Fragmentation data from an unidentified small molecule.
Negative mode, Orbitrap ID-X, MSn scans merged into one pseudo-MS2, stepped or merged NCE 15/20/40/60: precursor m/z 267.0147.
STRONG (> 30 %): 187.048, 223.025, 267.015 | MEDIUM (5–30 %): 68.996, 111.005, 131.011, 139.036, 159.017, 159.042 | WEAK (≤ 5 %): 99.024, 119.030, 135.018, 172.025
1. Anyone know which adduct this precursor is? [M-H]-
2. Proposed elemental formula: C9H8ClF3N2O2
3. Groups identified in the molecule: carboxylic acid, pyrazole, trifluoromethyl, aryl chloride
4. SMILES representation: O=C(O)Cn1nc(C(F)(F)F)c(Cl)c1C1CC1
